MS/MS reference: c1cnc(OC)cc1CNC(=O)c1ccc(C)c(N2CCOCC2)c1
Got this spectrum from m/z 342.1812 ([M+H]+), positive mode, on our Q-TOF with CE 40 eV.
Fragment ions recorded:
122.061 40
132.081 46
134.097 56
160.076 38
176.108 100
204.103 70
298.155 34
342.182 61
